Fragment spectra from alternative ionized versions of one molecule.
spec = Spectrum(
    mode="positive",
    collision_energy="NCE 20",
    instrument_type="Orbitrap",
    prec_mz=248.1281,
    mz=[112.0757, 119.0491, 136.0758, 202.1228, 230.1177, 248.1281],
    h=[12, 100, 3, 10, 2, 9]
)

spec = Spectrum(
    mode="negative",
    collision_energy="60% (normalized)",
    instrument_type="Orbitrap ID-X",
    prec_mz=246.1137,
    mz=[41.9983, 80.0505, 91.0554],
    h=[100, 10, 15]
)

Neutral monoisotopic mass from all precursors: 247.1208 from 248.1281 as [M+H]+, 247.1210 from 246.1137 as [M-H]-.
- Formula: C14H17NO3
- Which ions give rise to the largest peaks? from the [M-H]- precursor, 91.0554 C7H7-; 80.0505 C5H6N-; 41.9983 CNO-
- Output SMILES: Cc1cccc(C(=O)NC2CCC(C(=O)O)C2)c1
- What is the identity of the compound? 3-(3-methylbenzamido)cyclopentane-1-carboxylic acid
